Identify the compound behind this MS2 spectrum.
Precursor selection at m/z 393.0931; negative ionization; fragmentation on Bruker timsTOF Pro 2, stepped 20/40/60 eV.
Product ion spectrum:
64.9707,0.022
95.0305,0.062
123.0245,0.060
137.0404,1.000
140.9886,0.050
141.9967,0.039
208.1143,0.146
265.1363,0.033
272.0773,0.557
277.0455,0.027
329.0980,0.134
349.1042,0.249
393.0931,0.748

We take [M-H]-, so the intact neutral weighs 393.0931 + 1.0073 = 394.1004 Da.
Taking C18H19FN2O5S from the 190 candidates at 10 ppm (+1.3 ppm error, RDBE 10).
Reading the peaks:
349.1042 C17H18FN2O3S-, loss of carbon dioxide (CO2)
272.0773 C12H15FNO3S-, loss of C6H3NO2
208.1143 C12H15FNO-, loss of C6H3NO4S
137.0404 C8H6FO-, loss of C10H12N2O4S
95.0305 C6H4F-, loss of C12H14N2O5S
Fragment-to-structure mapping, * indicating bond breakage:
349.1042 *c1cncc(S(=O)(=O)N2CC(c3cccc(F)c3)OCC2(C)C)c1
272.0773 *S(=O)(=O)N1CC(c2cccc(F)c2)OCC1(C)C
208.1143 *N1CC(c2cccc(F)c2)OCC1(C)C
95.0305 *c1cccc(F)c1
Annotated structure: 5-{[2-(3-fluorophenyl)-5,5-dimethylmorpholin-4-yl]sulfonyl}pyridine-3-carboxylic acid (C18H19FN2O5S), CC1(C)COC(c2cccc(F)c2)CN1S(=O)(=O)c1cncc(C(=O)O)c1
